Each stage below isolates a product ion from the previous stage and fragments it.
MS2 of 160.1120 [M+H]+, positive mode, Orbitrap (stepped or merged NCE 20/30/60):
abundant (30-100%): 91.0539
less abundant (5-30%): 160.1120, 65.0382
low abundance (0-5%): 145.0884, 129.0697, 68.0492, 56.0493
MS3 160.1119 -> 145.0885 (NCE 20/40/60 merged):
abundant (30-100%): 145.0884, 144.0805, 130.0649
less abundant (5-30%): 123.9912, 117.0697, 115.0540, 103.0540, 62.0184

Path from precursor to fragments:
C11H14N+ -(CH3)-> C10H11N+
Empirical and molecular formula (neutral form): C11H13N
What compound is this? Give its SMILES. C#CCN(C)Cc1ccccc1
Name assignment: pargyline
